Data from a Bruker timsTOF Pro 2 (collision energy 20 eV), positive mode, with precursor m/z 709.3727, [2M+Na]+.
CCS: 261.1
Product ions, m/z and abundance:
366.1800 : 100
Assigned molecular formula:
C19H25N3O3
What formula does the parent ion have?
C38H50N6NaO6+
